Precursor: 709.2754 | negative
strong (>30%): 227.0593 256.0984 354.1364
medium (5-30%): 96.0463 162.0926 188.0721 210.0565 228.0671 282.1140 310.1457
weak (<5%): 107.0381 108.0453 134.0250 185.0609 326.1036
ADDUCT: [2M-H]-
FORMULA: C20H21NO5
RDBE: 11
GROUPS: carboxylic acid; amide; benzene ring; pyrrolidine
SMILES: CCOc1ccccc1Oc1ccccc1C(=O)N1CCC(C(=O)O)C1
INSTRUMENT: Bruker timsTOF Pro 2
COLLISION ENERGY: 60 eV
CCS: 258.8
